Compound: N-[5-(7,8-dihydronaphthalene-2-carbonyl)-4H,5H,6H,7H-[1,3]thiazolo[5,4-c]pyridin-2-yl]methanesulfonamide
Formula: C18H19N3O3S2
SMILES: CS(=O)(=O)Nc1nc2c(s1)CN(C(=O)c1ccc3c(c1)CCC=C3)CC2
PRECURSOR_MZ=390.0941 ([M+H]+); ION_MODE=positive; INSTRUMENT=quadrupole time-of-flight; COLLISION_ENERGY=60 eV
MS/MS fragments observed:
157.065 (100, C11H9O+), 128.062 (83, C10H8+), 129.070 (66, C10H9+), 127.055 (30, C10H7+), 139.033 (9, C6H7N2S+), 155.051 (5), 126.025 (5, C5H6N2S+), 97.011 (5), 127.032 (4, C5H7N2S+), 112.022 (4, C5H6NS+), 137.017 (3, C6H5N2S+), 154.044 (3, C6H8N3S+), 152.028 (3, C6H6N3S+)
CCS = 200.2
